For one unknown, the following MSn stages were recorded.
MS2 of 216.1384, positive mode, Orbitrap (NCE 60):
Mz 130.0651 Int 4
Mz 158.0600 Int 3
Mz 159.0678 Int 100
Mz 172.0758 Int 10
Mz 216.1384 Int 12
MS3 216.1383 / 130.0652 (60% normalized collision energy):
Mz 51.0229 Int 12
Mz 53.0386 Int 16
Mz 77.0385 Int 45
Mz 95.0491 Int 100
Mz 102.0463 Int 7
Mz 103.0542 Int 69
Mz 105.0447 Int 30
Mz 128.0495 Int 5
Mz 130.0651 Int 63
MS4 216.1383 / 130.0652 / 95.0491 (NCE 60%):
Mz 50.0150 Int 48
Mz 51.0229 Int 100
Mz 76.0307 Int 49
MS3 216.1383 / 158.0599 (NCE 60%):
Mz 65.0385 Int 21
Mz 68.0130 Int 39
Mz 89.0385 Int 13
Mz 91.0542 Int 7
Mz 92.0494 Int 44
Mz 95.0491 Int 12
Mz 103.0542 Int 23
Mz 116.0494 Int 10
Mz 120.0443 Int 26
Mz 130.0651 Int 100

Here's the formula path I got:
C14H18NO+, minus C5H10O gives C9H8N+
C14H18NO+, minus C4H10 gives C10H8NO+
1. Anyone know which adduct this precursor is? [M+H]+
2. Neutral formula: C14H17NO
3. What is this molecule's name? 2-Pentyl-1H-quinolin-4-one
4. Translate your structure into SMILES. CCCCCc1cc(=O)c2ccccc2[nH]1
